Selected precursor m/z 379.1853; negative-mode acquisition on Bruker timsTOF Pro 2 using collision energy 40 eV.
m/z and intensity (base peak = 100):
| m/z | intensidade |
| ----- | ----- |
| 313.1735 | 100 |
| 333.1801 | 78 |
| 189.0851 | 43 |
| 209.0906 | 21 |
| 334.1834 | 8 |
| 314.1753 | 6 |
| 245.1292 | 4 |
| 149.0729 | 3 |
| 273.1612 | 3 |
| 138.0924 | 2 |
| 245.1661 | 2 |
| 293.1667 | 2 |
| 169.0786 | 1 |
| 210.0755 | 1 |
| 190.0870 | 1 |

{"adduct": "[M+HCOO]-", "formula": "C16H25F3N2O2", "groups": "amide, alcohol, tertiary amine, piperidine, trifluoromethyl", "smiles": "O=C(NC1C2CCC(C2)C1CO)C1CCN(CC(F)(F)F)CC1"}
